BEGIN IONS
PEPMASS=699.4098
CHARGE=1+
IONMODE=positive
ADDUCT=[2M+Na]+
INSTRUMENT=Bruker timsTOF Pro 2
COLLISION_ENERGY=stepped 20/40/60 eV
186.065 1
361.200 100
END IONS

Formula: C20H26N4O
Fragments: 361.200 C20H26N4NaO+
Name: 4-benzyl-N-(4,5,6,7-tetrahydro-1H-indazol-6-yl)piperidine-1-carboxamide
Smiles: O=C(NC1CCc2cn[nH]c2C1)N1CCC(Cc2ccccc2)CC1
